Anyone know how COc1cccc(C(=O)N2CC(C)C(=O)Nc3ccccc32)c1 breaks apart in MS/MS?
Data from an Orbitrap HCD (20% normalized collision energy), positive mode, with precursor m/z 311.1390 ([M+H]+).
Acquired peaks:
30-100%: [135.0441]
5-30%: [159.0917,225.1025]
0-5%: [311.1376]
